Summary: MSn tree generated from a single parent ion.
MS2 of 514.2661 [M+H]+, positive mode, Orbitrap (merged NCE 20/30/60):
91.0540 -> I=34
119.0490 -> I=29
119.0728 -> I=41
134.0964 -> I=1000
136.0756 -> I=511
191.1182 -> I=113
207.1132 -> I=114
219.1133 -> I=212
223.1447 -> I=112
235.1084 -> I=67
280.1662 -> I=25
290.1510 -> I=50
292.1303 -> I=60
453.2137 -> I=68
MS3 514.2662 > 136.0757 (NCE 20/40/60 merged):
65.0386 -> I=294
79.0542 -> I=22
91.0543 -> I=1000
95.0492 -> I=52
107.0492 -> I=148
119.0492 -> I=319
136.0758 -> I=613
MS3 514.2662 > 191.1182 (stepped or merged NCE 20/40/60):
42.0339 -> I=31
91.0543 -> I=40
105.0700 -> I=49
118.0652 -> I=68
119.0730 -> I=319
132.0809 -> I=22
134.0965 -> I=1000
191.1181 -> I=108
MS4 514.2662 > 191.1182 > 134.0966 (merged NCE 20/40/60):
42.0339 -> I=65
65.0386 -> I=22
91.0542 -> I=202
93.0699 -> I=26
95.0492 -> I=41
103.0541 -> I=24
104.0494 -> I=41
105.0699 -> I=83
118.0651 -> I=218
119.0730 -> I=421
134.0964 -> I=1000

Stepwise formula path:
C26H36N5O6+ -(C18H26N4O5)-> C8H10NO+
C26H36N5O6+ -(C15H21N3O5)-> C11H15N2O+ -(C2H3NO)-> C9H12N+
- Which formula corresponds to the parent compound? C26H35N5O6
- Suggested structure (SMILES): N(C)(C(=O)CNC(=O)C(C)NC(=O)C(N)Cc1ccc(O)cc1)C(Cc1ccccc1)C(=O)NCCO
- Any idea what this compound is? DAMGO
